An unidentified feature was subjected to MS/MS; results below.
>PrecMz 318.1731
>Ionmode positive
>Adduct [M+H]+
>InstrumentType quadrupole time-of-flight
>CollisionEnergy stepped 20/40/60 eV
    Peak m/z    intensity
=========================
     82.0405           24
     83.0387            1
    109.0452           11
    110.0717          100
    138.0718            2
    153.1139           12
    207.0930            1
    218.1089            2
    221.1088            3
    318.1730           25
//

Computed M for [M+H]+: 318.1731 - 1.0073 = 317.1658
Accurate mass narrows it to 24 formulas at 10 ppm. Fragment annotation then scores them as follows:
C13H21F2N5O2 -1.6 ppm, 95%
C16H20FN5O +2.0 ppm, 99%
C14H25FN3O2P -3.2 ppm, 98%
Fragment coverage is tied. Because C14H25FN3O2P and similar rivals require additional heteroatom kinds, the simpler C16H20FN5O is chosen (+2.0 ppm; RDBE 9).
Main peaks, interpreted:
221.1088 C12H14FN2O+, loss of C4H7N3
153.1139 C7H13N4+, loss of C9H8FNO
110.0717 C5H8N3+, loss of C11H13FN2O
109.0452 C7H6F+, loss of C9H15N5O; fluorobenzyl
82.0405 C3H4N3+, loss of C13H17FN2O
Which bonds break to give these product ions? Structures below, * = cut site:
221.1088 *CNC1CCN(Cc2ccc(F)cc2)C1=O
153.1139 *CC(*)NCc1cnn(CC)n1
110.0717 *Cc1cnn(CC)n1
109.0452 *Cc1ccc(F)cc1
Identification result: 3-{[(2-ethyl-2H-1,2,3-triazol-4-yl)methyl]amino}-1-[(4-fluorophenyl)methyl]pyrrolidin-2-one (C16H20FN5O) with SMILES CCn1ncc(CNC2CCN(Cc3ccc(F)cc3)C2=O)n1.
